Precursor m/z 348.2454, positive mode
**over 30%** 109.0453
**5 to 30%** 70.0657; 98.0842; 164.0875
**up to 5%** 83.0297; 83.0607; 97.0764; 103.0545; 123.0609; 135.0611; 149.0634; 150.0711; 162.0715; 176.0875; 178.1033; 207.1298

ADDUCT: [M+H]+
CANDIDATE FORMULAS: C20H30FN3O (+2.4 ppm), C19H35ClFNO (-2.9 ppm), C17H34FN3OS (-7.3 ppm), C19H38ClNS (-9.3 ppm); 14 CHNOPSFCl formulas within 10 ppm
FORMULA: C20H30FN3O
RDBE: 7
SMILES: O=C(CCN1CCN(Cc2ccccc2F)CC1)NC1CCCCC1
NAME: N-cyclohexyl-3-{4-[(2-fluorophenyl)methyl]piperazin-1-yl}propanamide
INSTRUMENT: Bruker timsTOF Pro 2
COLLISION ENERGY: 60 eV
CCS: 195.8
